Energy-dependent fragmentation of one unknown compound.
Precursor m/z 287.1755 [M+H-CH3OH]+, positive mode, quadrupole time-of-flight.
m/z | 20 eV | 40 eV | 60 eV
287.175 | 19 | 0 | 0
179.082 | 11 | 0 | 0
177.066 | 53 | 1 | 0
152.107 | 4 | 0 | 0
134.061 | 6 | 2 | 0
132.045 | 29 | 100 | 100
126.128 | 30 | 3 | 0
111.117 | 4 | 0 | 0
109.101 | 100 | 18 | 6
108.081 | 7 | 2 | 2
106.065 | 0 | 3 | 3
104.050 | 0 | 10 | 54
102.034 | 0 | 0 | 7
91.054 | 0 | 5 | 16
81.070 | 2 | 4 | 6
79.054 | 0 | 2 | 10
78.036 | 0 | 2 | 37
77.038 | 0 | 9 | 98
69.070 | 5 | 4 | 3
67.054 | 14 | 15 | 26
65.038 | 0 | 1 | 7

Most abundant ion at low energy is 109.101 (C8H13+); at high energy it is 132.045 (C8H6NO+).
formula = C18H26N2O3
smiles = CCC1CCCC(NC(=O)C(=O)Nc2cccc(COC)c2)C1
